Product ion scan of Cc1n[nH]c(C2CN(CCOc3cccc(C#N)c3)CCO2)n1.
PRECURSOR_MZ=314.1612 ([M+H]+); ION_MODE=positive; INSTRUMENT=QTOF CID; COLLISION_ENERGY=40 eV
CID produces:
strong (>30%): 70.065 118.066 146.061 189.102 217.098
medium (5-30%): 91.054 97.063 98.060 98.072 99.068 103.055 110.072 116.050 117.057 119.049 126.067 128.050 137.082
weak (<5%): 84.056 102.035
